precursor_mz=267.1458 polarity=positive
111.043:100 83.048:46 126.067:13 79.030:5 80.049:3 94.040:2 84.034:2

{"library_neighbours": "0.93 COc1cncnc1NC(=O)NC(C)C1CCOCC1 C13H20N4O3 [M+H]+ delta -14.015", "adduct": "[M+H]+", "candidate_formulas": "C9H19FN4O4 (-1.9 ppm), C12H18N4O3 (+2.4 ppm), C12H21ClF2N2 (+9.0 ppm); 11 CHNOPSFCl formulas within 10 ppm", "formula": "C12H18N4O3", "precursor_ion": "C12H19N4O3+", "smiles": "O(C)c1cncnc1NC(=O)NCC1(C)CCOC1", "name": "1-(5-methoxypyrimidin-4-yl)-3-[(3-methyloxolan-3-yl)methyl]urea", "instrument": "Bruker timsTOF Pro 2", "collision_energy": "60 eV", "ccs": "212.4"}
